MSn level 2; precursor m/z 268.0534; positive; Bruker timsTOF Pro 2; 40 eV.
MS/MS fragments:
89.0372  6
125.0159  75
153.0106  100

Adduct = [M+H-NH3]+
Formula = C13H14ClFN2O2
Groups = amide, benzene ring, pyrrolidine, aryl chloride
Smiles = Cc1cc(Cl)ccc1C(=O)N1CC(F)CC1C(N)=O
